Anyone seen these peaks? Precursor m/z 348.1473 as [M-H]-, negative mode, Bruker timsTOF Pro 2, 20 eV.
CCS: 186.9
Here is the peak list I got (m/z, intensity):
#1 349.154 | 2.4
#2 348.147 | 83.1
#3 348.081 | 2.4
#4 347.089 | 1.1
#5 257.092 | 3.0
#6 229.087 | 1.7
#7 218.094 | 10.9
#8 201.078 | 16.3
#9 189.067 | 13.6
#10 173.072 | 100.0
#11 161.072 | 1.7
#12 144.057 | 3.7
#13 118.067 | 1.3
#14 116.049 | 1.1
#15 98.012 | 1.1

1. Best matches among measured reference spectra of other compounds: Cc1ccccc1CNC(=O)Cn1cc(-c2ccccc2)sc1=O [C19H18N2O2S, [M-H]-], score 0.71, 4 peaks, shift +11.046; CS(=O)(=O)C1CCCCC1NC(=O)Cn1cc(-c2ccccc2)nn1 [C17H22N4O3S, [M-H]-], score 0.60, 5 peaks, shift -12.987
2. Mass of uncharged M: 349.1539
3. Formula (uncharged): C19H19N5O2
4. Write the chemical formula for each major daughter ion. 201.078 C10H9N4O-, 189.067 C10H9N2O2-, 173.072 C10H9N2O-
5. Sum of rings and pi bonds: 13
6. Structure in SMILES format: NC(=O)C(Cc1ccccc1)NC(=O)Cn1cc(-c2ccccc2)nn1
